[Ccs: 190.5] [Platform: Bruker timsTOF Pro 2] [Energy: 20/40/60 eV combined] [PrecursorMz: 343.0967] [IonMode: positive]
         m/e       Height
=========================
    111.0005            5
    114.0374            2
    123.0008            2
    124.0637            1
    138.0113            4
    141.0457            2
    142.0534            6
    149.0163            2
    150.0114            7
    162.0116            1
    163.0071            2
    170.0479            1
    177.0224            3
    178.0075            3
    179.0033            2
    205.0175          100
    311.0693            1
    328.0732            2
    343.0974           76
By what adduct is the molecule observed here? [M+H]+. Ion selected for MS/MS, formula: C17H16ClN4O2+. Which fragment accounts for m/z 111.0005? C6H4Cl+. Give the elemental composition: C17H15ClN4O2. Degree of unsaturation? 12. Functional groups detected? amide, methoxy, benzene ring, pyridine, pyrazole, aryl chloride. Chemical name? 1-(3-chlorophenyl)-N-(2-methoxy-5-methylpyridin-3-yl)-1H-pyrazole-4-carboxamide. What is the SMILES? COc1ncc(C)cc1NC(=O)c1cnn(-c2cccc(Cl)c2)c1.
